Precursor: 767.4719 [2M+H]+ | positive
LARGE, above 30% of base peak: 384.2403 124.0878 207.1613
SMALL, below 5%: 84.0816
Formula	C21H29N5O2
Precursor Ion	C42H59N10O4+
Fragments	384.2403 C21H30N5O2+, 207.1613 C11H19N4+, 124.0878 C6H10N3+
Smiles	COc1cc(C)ccc1CNC(=O)N1CCCCC1c1nnc2n1CCCC2
Instrument	Bruker timsTOF Pro 2
Collision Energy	stepped 20/40/60 eV
Ccs	273.4
